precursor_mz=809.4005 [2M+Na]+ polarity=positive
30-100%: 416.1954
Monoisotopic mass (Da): 393.2052. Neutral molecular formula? C23H27N3O3. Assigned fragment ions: 416.1954 C23H27N3NaO3+. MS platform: Bruker timsTOF Pro 2. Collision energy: 20 eV. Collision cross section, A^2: 283.9.
